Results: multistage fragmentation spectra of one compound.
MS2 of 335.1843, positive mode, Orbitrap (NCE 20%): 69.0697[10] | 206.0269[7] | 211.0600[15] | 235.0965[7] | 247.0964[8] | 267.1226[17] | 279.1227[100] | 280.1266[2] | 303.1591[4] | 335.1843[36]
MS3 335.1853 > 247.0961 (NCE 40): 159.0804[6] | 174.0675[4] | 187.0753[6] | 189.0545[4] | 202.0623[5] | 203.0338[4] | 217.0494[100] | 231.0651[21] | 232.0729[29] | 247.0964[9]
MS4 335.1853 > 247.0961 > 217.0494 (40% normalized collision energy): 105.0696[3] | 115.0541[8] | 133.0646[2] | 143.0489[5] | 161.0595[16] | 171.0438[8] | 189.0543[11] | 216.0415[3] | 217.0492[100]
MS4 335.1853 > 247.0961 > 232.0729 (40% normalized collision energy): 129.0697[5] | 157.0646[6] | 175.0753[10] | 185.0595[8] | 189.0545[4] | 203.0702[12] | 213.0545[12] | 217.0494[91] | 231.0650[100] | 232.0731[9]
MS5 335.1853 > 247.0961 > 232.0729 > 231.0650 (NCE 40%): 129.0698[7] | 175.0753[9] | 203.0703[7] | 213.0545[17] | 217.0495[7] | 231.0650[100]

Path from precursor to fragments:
C19H27O5+ -(C5H12O)-> C14H15O4+ -(C2H6)-> C12H9O4+
C19H27O5+ -(C5H12O)-> C14H15O4+ -(CH3)-> C13H12O4+ -(H)-> C13H11O4+
{"adduct": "[M+H]+", "formula": "C19H26O5", "smiles": "CC1(C)CCc2c(c(OC)c3c(c2C(=O)OC)CCC(C)(C)O3)O1"}
